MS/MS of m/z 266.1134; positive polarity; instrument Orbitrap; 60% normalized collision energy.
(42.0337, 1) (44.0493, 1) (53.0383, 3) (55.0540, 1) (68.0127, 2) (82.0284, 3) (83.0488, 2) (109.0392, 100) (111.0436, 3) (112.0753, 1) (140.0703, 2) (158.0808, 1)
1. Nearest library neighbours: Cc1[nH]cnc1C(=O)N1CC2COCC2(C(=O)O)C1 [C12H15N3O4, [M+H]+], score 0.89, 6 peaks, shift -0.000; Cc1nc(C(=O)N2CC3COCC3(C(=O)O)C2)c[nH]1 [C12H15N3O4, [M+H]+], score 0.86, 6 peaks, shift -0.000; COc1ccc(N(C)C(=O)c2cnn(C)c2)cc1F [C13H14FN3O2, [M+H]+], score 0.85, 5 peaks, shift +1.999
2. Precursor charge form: [M+H]+
3. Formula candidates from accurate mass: C12H15N3O4 (-0.5 ppm), C7H16ClN7O2 (+2.7 ppm), C7H15F4N3O3 (+4.4 ppm), C9H16FN3O5 (-4.8 ppm); 7 CHNOPSFCl formulas within 5 ppm
4. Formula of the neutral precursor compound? C12H15N3O4
5. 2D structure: C(=O)(c1cn[nH]c1C)N1CC2COCC2(C(=O)O)C1
